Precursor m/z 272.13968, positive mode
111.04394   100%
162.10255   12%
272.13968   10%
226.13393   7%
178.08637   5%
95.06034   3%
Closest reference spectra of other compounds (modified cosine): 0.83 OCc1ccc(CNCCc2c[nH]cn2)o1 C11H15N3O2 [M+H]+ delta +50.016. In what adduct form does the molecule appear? [M+H]+. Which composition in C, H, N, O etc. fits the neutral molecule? C15H17N3O2. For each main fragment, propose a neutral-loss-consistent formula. 226.13393 C14H16N3+; 162.10255 C9H12N3+; 111.04394 C6H7O2+. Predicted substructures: amide, benzene ring, imidazole. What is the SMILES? CC1=C(C(=O)N(C)Cc2nc3ccccc3[nH]2)CCO1. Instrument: Orbitrap ID-X. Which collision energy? NCE 20.
